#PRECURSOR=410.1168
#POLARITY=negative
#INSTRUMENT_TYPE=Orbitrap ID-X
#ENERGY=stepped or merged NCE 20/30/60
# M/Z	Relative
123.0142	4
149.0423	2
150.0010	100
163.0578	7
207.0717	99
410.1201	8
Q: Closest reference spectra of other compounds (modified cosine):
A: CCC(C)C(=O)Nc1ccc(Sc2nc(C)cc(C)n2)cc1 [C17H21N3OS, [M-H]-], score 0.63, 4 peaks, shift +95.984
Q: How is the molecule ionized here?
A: [M-H]-
Q: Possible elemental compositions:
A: C12H20F3N9S2 (+1.4 ppm), C21H21N3O4S (-2.9 ppm), C19H20F3N3O2S (+3.0 ppm), C11H16F3N9O5 (+3.5 ppm); 93 CHNOPSFCl formulas within 5 ppm
Q: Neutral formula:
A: C21H21N3O4S
Q: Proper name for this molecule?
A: N-[4-({[5-(2H-1,3-BENZODIOXOL-5-YL)-1,3,4-OXADIAZOL-2-YL]METHYL}SULFANYL)PHENYL]PENTANAMIDE
Q: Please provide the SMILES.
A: CCCCC(=O)Nc1ccc(SCc2nnc(-c3ccc4c(c3)OCO4)o2)cc1
